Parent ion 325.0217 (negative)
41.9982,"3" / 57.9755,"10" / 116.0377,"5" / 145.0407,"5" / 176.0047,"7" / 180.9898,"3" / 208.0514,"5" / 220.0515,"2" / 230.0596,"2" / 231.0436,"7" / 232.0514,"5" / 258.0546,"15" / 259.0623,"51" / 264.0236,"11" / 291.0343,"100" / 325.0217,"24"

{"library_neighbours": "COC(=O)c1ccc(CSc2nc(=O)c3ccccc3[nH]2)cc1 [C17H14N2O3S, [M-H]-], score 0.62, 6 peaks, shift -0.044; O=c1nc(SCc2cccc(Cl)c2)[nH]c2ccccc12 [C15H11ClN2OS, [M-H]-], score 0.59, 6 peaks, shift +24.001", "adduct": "[M-H]-", "formula": "C15H10N4OS2", "fragments": "176.0047 C8H4N2OS-; 145.0407 C8H5N2O-; 116.0377 C7H4N2-", "diagnostic_ions": "41.9982 = cyanate", "groups": "thioether, benzene ring, pyrimidine", "smiles": "O=c1nc(SCc2cccc3nsnc23)[nH]c2ccccc12", "instrument": "Orbitrap ID-X, MSn scans merged into one pseudo-MS2", "collision_energy": "merged NCE 20/30/40/60"}
